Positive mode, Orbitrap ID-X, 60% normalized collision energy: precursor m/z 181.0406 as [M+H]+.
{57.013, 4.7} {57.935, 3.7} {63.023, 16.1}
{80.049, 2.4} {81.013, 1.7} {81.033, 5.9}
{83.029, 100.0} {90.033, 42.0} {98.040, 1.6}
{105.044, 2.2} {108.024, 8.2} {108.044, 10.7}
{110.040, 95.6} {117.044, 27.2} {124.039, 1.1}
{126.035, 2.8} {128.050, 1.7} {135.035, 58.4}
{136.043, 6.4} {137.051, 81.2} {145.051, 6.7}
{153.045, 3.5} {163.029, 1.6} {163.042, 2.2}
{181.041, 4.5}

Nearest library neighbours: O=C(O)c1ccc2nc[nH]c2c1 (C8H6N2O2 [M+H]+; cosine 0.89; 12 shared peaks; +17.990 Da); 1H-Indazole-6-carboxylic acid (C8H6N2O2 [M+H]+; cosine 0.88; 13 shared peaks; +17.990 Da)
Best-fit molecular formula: C8H5FN2O2
Groups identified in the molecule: carboxylic acid; benzene ring; imidazole; aryl fluoride
Canonical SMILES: O=C(O)c1cc2nc[nH]c2cc1F
